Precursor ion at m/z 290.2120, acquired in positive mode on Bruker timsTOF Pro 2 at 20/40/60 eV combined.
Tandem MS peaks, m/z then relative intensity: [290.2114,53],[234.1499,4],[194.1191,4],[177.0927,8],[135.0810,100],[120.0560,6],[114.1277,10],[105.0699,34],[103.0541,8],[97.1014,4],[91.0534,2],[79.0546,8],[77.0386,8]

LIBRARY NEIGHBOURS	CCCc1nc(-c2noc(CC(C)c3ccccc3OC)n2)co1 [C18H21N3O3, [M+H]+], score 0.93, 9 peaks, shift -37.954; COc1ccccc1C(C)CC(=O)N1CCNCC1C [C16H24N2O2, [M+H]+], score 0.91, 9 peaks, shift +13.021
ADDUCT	[M+H-H2O]+
FORMULA	C18H29NO3
FRAGMENTS	135.0810 C9H11O+, 114.1277 C7H16N+, 105.0699 C8H9+
DIAGNOSTIC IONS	91.0534 = benzyl/tropylium, 77.0386 = phenyl
SMILES	CCC(NC(=O)CC(C)c1ccccc1OC)C(O)C(C)C
